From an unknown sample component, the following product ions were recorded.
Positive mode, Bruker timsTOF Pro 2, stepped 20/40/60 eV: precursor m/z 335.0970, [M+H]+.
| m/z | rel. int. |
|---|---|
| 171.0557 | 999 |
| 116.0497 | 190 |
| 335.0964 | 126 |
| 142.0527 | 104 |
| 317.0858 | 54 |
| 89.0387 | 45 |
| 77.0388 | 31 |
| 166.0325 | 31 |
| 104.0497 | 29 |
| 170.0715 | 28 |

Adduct [M+H]+ -> M = 335.0970 - 1.0073 = 334.0897 Da
formula_candidates=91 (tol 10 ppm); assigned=C18H14N4OS; error=+2.7 ppm; rdbe=14
Formulas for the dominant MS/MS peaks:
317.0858 C18H13N4S+, loss of water (H2O)
171.0557 C10H7N2O+, loss of C8H8N2S
166.0325 C8H8NOS+, loss of C10H7N3
142.0527 C9H6N2+, loss of C9H9N2OS
77.0388 C6H5+, loss of C12H10N4OS; phenyl
Parts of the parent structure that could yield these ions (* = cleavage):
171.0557 *C(=O)c1ccn(-c2ccccc2)n1
166.0325 *C(=O)Nc1sc2c(c1*)CCC2
142.0527 *c1ccn(-c2ccccc2)n1
77.0388 *c1ccccc1
So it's N#Cc1c(NC(=O)c2ccn(-c3ccccc3)n2)sc2c1CCC2, which fits C18H14N4OS.
